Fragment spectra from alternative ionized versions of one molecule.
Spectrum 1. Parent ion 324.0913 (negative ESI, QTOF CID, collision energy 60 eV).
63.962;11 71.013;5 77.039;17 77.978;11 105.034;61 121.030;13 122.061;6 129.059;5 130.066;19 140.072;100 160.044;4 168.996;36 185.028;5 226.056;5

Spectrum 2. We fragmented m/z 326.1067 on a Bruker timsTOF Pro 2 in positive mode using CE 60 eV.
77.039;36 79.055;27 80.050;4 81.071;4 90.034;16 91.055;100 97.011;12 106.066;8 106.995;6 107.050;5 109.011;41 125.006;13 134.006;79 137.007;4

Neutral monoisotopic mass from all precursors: 325.0986 from 324.0913 as [M-H]-, 325.0994 from 326.1067 as [M+H]+.
Q: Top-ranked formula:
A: C15H19NO5S
Q: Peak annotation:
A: from the [M+H]+ precursor, 125.006 C6H5OS+, 109.011 C6H5S+, 91.055 C7H7+, 79.055 C6H7+, 77.039 C6H5+
Q: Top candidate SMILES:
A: COCc1ccccc1S(=O)(=O)N1C2CCC1C(C(=O)O)C2
